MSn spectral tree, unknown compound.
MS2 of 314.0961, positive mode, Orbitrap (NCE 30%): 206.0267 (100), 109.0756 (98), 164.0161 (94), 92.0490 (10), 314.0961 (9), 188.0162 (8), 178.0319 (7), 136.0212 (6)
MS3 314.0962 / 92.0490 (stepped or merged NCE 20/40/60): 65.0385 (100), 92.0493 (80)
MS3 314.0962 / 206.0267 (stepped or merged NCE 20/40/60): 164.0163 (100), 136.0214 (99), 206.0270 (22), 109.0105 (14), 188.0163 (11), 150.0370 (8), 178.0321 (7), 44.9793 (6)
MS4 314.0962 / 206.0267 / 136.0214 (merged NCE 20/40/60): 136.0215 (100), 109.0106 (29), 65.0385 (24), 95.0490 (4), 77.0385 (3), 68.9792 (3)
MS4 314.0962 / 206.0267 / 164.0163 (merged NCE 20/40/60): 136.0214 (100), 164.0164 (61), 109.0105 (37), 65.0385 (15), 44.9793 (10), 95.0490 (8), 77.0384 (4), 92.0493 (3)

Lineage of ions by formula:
C16H16N3O2S+, minus C10H10N2O2S gives C6H6N+
C16H16N3O2S+, minus C6H8N2 gives C10H8NO2S+, minus C3H2O2 gives C7H6NS+
C16H16N3O2S+, minus C6H8N2 gives C10H8NO2S+, minus C2H2O gives C8H6NOS+
1. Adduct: [M+H]+
2. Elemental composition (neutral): C16H15N3O2S
3. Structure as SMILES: O=C(CC1Sc2ccccc2NC1=O)NCc1cccnc1
